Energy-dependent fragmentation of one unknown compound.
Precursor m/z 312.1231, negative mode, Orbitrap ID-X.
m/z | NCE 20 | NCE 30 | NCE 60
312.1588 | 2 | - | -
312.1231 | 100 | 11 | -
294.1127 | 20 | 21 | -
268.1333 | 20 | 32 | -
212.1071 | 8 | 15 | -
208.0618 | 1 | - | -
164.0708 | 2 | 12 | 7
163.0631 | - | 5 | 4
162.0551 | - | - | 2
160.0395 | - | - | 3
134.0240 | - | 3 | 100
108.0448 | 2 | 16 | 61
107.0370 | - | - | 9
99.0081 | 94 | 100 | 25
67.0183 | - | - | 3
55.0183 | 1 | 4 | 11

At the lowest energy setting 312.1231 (C18H18NO4-) is the base peak; at the highest, 134.0240 (C7H4NO2-) is.
{"adduct": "[M-H]-", "fragments": "294.1127 C18H16NO3-; 268.1333 C17H18NO2-; 212.1071 C14H14NO-; 164.0708 C9H10NO2-; 134.0240 C7H4NO2-; 108.0448 C6H6NO-; 99.0081 C4H3O3-; 55.0183 C3H3O-", "formula": "C18H19NO4", "smiles": "O=C(O)CCC(=O)Nc1cccc(OCCc2ccccc2)c1"}
